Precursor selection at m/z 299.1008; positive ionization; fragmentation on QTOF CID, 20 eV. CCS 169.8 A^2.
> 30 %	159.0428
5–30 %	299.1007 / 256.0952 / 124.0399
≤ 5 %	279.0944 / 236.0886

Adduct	[M+H]+
Formula	C14H13F3N2O2
Precursor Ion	C14H14F3N2O2+
Fragments	159.0428 C8H6F3+, 124.0399 C6H6NO2+
Groups	amide; benzene ring; trifluoromethyl
Smiles	CCc1nc(C(=O)NCc2cccc(C(F)(F)F)c2)co1
